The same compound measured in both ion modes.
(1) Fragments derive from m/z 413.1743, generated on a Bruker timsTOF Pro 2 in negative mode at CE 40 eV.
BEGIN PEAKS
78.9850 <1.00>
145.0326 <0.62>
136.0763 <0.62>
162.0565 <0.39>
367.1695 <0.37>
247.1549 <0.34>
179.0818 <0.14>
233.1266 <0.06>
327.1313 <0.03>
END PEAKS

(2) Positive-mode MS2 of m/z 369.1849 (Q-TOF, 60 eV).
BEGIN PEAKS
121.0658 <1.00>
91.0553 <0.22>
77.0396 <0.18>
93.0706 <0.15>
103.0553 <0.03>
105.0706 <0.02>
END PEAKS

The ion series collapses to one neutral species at 368.1761 from 413.1743 as [M+HCOO]-; 368.1776 from 369.1849 as [M+H]+.
FORMULA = C18H28N2O4S
FRAGMENTS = from the [M+H]+ precursor, 121.0658 C8H9O+; 93.0706 C7H9+; 91.0553 C7H7+; 77.0396 C6H5+
SMILES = Cc1ccc(CNC(=O)NC2CCC(C)S(=O)(=O)C2)c(OC(C)C)c1
NAME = 1-(6-methyl-1,1-dioxo-1lambda6-thian-3-yl)-3-{[4-methyl-2-(propan-2-yloxy)phenyl]methyl}urea
